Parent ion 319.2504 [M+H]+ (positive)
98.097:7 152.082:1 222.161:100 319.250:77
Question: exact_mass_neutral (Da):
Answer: 318.2420
Question: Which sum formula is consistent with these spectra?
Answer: C18H30N4O
Question: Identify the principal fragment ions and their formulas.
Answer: 222.161 C12H20N3O+; 98.097 C6H12N+
Question: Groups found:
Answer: urea; pyrazole
Question: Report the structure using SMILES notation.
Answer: CC1=CCCN(C(=O)Nc2cnn(CCC(C)C)c2C(C)C)C1
Question: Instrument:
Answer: Bruker timsTOF Pro 2
Question: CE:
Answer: 20 eV
